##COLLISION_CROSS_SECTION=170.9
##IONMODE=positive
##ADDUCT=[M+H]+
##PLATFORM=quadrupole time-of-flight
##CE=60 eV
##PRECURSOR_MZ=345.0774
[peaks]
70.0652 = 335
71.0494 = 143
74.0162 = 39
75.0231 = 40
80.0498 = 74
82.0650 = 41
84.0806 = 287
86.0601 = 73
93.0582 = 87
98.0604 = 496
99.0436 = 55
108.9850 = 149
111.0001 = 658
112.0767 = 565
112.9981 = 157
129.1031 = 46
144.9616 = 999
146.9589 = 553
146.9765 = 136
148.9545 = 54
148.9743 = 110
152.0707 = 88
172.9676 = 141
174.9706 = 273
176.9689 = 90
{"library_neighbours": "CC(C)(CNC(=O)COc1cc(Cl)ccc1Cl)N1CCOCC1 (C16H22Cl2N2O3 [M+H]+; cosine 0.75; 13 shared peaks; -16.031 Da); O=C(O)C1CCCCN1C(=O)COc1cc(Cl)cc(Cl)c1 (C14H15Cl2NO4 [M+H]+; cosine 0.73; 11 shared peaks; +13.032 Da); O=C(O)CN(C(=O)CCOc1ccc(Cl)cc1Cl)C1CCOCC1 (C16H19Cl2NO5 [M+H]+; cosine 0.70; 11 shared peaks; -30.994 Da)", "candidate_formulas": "C15H18Cl2N2O3 (+2.0 ppm), C10H20N2O7S2 (-3.1 ppm), C13H14ClFN4O4 (+4.0 ppm), C13H19F3O3S2 (-7.7 ppm); 119 CHNOPSFCl formulas within 10 ppm", "formula": "C15H18Cl2N2O3", "precursor_ion": "C15H19Cl2N2O3+", "fragments": "174.9706 C7H5Cl2O+, 144.9616 C6H3Cl2+, 112.0767 C6H10NO+, 111.0001 C6H4Cl+, 108.9850 C6H2Cl+, 98.0604 C5H8NO+, 84.0806 C5H10N+, 70.0652 C4H8N+", "diagnostic_ions": "84.0806 = tetrahydropyridinium (piperidine type)", "smiles": "CN1CC(NC(=O)CCOc2cc(Cl)cc(Cl)c2)CCC1=O", "name": "3-(3,5-dichlorophenoxy)-N-(1-methyl-6-oxopiperidin-3-yl)propanamide"}
